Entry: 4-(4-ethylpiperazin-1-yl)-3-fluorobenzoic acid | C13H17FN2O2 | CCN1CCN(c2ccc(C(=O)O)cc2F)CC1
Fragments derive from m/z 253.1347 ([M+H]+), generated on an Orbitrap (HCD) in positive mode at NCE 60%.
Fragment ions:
m/z	relative abundance [%]	Ion
44.0493	74	C2H6N+
72.0803	100	C4H10N+
91.0538	81
117.0567	39	C8H7N+
118.0648	33	C8H8N+
136.0554	31	C8H7FN+
138.0709	32	C8H9FN+
166.0296	28	C8H5FNO2+
182.0606	91
